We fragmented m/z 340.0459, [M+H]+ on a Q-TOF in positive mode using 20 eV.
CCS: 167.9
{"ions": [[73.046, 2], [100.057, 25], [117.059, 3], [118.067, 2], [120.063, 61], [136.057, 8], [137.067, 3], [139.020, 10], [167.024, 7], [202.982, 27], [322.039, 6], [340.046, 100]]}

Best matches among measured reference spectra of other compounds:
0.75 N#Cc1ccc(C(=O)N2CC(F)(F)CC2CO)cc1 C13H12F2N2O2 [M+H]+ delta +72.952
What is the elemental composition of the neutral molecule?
C12H12F3NO5S
What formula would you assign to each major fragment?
136.057 C5H8F2NO+; 120.063 C5H8F2N+; 100.057 C5H7FN+
How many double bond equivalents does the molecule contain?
6
SMILES:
O=C(O)c1ccc(S(=O)(=O)N2CCC(O)C(F)(F)C2)cc1F
